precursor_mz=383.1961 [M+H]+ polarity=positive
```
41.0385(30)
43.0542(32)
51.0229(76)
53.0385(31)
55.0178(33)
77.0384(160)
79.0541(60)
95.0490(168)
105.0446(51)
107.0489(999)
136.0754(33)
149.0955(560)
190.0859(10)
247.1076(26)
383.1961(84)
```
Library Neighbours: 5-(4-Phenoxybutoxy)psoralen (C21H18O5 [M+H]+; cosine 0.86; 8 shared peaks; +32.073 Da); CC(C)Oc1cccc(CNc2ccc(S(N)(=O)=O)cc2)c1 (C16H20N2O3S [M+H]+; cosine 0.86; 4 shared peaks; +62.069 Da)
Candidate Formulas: C22H26N2O4 (-1.1 ppm), C16H27N6O3P (+1.6 ppm), C12H28Cl2N10 (+3.3 ppm), C16H32Cl2N4O2 (-3.7 ppm); 35 CHNOPSFCl formulas within 5 ppm
Formula: C22H26N2O4
Groups: amide, lactam, methoxy, benzene ring
Smiles: CCCOc1ccc(CNC(=O)C2CC(=O)N(c3ccc(OC)cc3)C2)cc1
Instrument: Orbitrap ID-X, MSn scans merged into one pseudo-MS2
Collision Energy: NCE 15/20/40/60 merged
